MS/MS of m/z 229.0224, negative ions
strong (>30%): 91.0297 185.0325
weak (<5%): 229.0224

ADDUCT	[M-H]-
NEUTRAL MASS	230.0303
CANDIDATE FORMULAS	C14H8ClF (-0.8 ppm), C6H12ClFN2O2S (+2.1 ppm), C9H5F3N2O2 (-2.8 ppm); 10 CHNOPSFCl formulas within 5 ppm
FORMULA	C9H5F3N2O2
NEUTRAL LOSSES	CO2 (carbon dioxide) to 185.0325
SMILES	O=C(O)c1cccn2cc(C(F)(F)F)nc12
INSTRUMENT	Orbitrap ID-X
COLLISION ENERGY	NCE 20
